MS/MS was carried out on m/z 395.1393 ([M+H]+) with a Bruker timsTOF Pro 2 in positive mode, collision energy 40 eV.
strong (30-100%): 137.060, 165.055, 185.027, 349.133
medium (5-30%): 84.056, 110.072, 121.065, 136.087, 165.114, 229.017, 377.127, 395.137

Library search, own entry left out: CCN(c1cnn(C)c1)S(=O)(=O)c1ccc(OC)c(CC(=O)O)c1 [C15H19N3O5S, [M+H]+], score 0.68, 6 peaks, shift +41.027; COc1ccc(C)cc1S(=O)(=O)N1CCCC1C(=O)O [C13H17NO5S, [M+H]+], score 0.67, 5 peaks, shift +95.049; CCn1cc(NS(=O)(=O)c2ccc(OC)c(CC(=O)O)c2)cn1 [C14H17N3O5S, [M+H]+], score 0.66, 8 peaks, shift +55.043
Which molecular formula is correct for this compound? C17H22N4O5S
Fragment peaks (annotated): 377.127 C17H21N4O4S+, 349.133 C16H21N4O3S+, 185.027 C8H9O3S+, 165.055 C9H9O3+, 137.060 C8H9O2+, 136.087 C7H10N3+, 121.065 C8H9O+, 110.072 C5H8N3+
Which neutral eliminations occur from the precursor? H2O (water) to 377.127; CH2O2 (formic acid (or H2O + CO)) to 349.133
Please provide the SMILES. COc1ccc(S(=O)(=O)N2CCCC(c3nncn3C)C2)cc1CC(=O)O
